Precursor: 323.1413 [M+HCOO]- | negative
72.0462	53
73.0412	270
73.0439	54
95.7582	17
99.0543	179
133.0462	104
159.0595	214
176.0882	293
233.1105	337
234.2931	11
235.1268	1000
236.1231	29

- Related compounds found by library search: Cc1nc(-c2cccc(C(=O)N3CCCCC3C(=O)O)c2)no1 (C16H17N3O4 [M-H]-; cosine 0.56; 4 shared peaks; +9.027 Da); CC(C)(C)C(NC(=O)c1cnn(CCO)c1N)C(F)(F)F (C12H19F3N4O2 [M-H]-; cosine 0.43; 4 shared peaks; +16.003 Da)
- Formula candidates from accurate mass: C15H19FN2O2 (+0.1 ppm), C16H23O2P (-1.7 ppm), C12H20F2N2O3 (-4.0 ppm), C13H24FO3P (-5.8 ppm), C13H18F4N2 (+8.9 ppm); 15 CHNOPSFCl formulas within 10 ppm
- Predicted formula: C15H19FN2O2
- Precursor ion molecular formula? C16H20FN2O4-
- SMILES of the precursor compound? CC(=O)NCC(=O)NC1CCC(c2ccc(F)cc2)C1
- MS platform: Bruker timsTOF Pro 2
- Which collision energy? 60 eV
- Collision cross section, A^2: 176.6
